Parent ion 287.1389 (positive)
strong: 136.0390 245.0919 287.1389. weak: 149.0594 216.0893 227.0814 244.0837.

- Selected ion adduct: [M+H]+
- Molecular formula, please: C16H18N2O3
- Best-matching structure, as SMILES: CC(C)Oc1ccccc1NC(=O)c1ccn(C)c(=O)c1
- MS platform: Orbitrap ID-X
- CE: 20% (normalized)
